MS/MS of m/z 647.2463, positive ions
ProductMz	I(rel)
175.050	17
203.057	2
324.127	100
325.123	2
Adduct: [2M+H]+
Neutral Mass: 323.1194
Formula: C14H15F2N5O2
Rdbe: 9
Smiles: COc1ccc(C(=O)N(CC(F)F)C2CC2)cc1-n1cnnn1
Instrument: Bruker timsTOF Pro 2
Collision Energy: 20 eV
Ccs: 235.5
